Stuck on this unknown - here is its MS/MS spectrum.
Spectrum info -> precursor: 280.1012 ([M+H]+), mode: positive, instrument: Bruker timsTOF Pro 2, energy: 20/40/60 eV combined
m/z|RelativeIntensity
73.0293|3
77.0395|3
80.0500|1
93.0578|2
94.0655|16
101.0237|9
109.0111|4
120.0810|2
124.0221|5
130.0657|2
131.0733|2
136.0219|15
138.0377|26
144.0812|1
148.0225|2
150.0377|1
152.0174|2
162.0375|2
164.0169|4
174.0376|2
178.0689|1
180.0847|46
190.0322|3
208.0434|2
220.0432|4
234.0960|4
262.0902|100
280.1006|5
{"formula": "C14H17NO3S", "rdbe": "7", "groups": "carboxylic acid; amide; thioether; benzene ring", "smiles": "CC1CCN(C(=O)CCC(=O)O)c2ccccc2S1"}
